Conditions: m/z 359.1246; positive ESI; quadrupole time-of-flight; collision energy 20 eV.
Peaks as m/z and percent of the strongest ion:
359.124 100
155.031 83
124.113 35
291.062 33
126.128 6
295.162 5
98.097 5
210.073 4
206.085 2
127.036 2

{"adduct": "[M+H]+", "candidate_formulas": "C12H24Cl2N4O4 (-0.4 ppm), C16H20F2N2O3S (+2.9 ppm), C14H22F4N2S2 (+3.5 ppm), C12H19FN8S2 (+4.2 ppm), C15H28ClFO2S2 (-8.4 ppm); 97 CHNOPSFCl formulas within 10 ppm", "formula": "C16H20F2N2O3S", "fragments": "291.062 C11H13F2N2O3S+, 210.073 C11H10F2NO+, 155.031 C8H5F2O+", "rdbe": "7", "groups": "amide; sulfonamide; benzene ring", "smiles": "O=C(c1ccc(C(F)F)cc1)N1CC(S(=O)(=O)NC2CCCC2)C1", "name": "N-cyclopentyl-1-[4-(difluoromethyl)benzoyl]azetidine-3-sulfonamide"}
